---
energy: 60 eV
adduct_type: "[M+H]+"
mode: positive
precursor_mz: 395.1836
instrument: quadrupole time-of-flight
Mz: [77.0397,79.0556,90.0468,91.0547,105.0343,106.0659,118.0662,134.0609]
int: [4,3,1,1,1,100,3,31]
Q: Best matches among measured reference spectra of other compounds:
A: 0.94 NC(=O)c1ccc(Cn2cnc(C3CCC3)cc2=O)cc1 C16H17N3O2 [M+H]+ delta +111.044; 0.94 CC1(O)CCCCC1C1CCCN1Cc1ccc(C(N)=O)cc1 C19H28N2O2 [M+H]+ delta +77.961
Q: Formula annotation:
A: C20H22N6O3
Q: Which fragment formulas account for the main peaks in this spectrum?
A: 134.0609 C8H8NO+; 106.0659 C7H8N+; 77.0397 C6H5+
Q: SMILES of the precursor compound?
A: COC1(c2nc(-c3cnccn3)no2)CCN(Cc2ccc(C(N)=O)cc2)CC1
